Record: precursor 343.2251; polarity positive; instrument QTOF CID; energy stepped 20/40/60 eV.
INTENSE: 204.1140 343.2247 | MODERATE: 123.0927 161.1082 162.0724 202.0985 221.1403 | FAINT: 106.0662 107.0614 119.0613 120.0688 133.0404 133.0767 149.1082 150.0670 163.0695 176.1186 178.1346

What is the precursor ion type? [M+H]+. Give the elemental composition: C18H26N6O. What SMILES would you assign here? Cc1c(C(C)NC(=O)NCc2ccc(N3CCCC3)nc2)cnn1C.
